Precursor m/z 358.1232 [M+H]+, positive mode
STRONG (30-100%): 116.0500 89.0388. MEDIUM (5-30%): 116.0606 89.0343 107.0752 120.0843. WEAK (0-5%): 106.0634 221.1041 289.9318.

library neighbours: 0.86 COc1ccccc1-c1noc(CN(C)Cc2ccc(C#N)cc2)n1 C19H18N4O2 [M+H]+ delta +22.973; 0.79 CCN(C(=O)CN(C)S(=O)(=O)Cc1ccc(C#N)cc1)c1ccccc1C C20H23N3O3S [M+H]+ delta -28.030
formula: C18H19N3O3S
smiles: O=C(CN(C)S(=O)(=O)Cc1ccc(C#N)cc1)Nc1ccccc1C
instrument: Bruker timsTOF Pro 2
collision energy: 60 eV
ccs: 184.6
